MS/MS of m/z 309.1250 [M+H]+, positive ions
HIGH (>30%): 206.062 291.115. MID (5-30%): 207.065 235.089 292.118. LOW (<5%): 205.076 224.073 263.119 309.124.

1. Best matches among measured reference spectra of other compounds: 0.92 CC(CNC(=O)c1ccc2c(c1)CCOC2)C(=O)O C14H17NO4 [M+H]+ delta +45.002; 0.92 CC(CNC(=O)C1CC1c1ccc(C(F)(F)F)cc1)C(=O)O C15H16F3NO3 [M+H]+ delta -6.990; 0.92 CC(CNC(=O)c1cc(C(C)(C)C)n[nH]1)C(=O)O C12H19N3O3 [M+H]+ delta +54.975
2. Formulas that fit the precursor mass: C15H17FN2O4 (+1.6 ppm), C16H13FN6 (-2.8 ppm), C18H16F4 (-3.5 ppm); 43 CHNOPSFCl formulas within 10 ppm
3. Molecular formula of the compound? C15H17FN2O4
4. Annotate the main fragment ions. 291.115 C15H16FN2O3+; 263.119 C14H16FN2O2+; 235.089 C12H12FN2O2+; 224.073 C11H11FNO3+; 206.062 C11H9FNO2+
5. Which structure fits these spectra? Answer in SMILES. O=C1CCCN1c1ccc(F)c(C(=O)NCC(C)C(=O)O)c1
6. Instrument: Bruker timsTOF Pro 2
7. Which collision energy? 20 eV
8. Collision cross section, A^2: 171.5
